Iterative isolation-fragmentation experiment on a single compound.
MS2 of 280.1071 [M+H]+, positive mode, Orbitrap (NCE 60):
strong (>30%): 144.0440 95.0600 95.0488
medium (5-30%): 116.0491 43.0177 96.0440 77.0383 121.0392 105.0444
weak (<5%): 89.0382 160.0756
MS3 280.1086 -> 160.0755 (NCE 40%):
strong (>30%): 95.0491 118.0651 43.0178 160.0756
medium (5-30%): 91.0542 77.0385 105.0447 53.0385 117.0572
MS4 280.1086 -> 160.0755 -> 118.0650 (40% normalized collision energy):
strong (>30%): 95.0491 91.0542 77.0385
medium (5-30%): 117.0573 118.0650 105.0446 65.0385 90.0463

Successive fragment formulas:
C16H14N3O2+ -(C6H4N2O)-> C10H10NO+ -(C2H2O)-> C8H8N+
FORMULA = C16H13N3O2
SMILES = c1ccccc1-c1noc(C)c1C(=O)Nc1ccncc1
